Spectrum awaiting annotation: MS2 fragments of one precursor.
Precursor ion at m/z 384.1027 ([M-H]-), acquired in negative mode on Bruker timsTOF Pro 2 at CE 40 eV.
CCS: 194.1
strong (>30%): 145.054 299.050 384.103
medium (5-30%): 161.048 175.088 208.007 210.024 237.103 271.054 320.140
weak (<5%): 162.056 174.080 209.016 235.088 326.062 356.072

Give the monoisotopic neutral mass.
385.1096
Which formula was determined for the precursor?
C19H18N3O4S-
Note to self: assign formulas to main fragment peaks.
299.050 C15H11N2O3S-, 175.088 C10H11N2O-, 145.054 C9H7NO-
m/z 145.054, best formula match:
C9H7NO-
Mass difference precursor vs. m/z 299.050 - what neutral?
C4H7NO
Which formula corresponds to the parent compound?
C19H19N3O4S
Note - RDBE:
12
Substructures:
amide, lactam, aniline nitrogen, sulfonamide, benzene ring
Report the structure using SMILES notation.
O=C1CCc2cc(S(=O)(=O)Nc3cccc(C(=O)NC4CC4)c3)ccc2N1
Identified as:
N-cyclopropyl-3-(2-oxo-1,2,3,4-tetrahydroquinoline-6-sulfonamido)benzamide
